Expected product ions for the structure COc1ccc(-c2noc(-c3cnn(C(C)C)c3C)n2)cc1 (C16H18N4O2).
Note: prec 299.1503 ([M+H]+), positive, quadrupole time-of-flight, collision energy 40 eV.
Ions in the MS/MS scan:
INTENSE [>30%]: 109.0402,147.0557
MODERATE [5-30%]: 149.0712,175.0504
FAINT [<5%]: 82.0293,151.0873
Collision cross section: 179.3
